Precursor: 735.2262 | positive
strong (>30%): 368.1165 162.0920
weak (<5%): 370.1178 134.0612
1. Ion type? [2M+H]+
2. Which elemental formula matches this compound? C20H18ClN3O2
3. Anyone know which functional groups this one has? amide, benzene ring, pyridine, aryl chloride
4. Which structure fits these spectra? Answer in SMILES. O=C(NC1CCCOC1c1ccncc1)c1ccc(Cl)c2ncccc12
5. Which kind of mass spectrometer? Bruker timsTOF Pro 2
6. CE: stepped 20/40/60 eV
7. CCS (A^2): 257.2
